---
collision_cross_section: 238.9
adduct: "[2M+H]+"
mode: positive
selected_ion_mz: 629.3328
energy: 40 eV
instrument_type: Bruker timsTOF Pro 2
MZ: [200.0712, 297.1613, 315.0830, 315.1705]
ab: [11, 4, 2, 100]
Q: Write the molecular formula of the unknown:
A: C18H22N2O3
Q: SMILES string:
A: Cc1c(C(=O)N2CCCC(C)(O)C2)c2ccccc2n(C)c1=O
